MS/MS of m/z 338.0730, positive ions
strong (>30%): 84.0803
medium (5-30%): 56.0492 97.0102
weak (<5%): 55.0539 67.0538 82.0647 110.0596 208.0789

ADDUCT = [M+H]+
CANDIDATE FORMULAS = C15H16ClN3O2S (+1.6 ppm), C12H15Cl2F2N5 (-4.6 ppm), C12H14ClF2N3O4 (+4.8 ppm); 48 CHNOPSFCl formulas within 5 ppm
FORMULA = C15H16ClN3O2S
FRAGMENTS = 97.0102 C5H5S+, 84.0803 C5H10N+, 56.0492 C3H6N+
SMILES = n1cc(Cl)cnc1OC1CCCN(C(=O)Cc2cccs2)C1
INSTRUMENT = Orbitrap ID-X
COLLISION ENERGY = NCE 60%
